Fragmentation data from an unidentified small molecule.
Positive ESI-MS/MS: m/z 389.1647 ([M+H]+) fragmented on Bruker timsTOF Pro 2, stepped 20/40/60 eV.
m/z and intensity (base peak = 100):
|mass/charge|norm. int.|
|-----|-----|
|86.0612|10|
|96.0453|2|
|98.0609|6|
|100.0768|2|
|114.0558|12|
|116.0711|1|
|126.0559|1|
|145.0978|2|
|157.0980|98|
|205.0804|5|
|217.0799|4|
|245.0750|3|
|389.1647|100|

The [M+H]+ assignment implies a neutral mass of 389.1647 - 1.0073 = 388.1574 Da.
10 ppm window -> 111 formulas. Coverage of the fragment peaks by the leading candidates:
C17H18F2N8O +0.7 ppm, 100%
C13H23F3N4O6 +1.2 ppm, 100%
C19H24N4O3S +1.3 ppm, 100%
Both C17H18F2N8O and C19H24N4O3S rationalize the MS/MS pattern to the same extent, and the correct formula is C19H24N4O3S (+1.3 ppm, RDBE 10).
Peak-by-peak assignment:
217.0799 C12H13N2S+, loss of C7H12N2O3
205.0804 C11H13N2S+, loss of C8H12N2O3
157.0980 C7H13N2O2+, loss of C12H12N2OS
114.0558 C5H8NO2+, loss of C14H17N3OS
98.0609 C5H8NO+, loss of C14H17N3O2S
86.0612 C4H8NO+, loss of C15H17N3O2S
Record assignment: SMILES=CNC(=O)C1CN(CC(=O)Nc2ncc(Cc3cccc(C)c3)s2)CCO1; formula=C19H24N4O3S
